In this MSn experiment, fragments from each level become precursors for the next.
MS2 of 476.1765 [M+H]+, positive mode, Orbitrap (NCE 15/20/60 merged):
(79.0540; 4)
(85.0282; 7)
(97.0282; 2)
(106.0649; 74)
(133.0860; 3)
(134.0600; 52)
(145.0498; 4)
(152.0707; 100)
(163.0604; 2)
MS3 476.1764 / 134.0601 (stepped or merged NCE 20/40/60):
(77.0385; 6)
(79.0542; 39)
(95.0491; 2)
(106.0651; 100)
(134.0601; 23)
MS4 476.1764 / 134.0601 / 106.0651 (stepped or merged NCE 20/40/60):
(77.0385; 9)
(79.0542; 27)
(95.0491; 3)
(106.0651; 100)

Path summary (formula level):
C20H30NO12+, minus C12H22O11 gives C8H8NO+, minus CO gives C7H8N+
1. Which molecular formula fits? C20H29NO12
2. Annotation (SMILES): NC(=O)C(OC1OC(COC2OC(CO)C(O)C(O)C2O)C(O)C(O)C1O)c1ccccc1
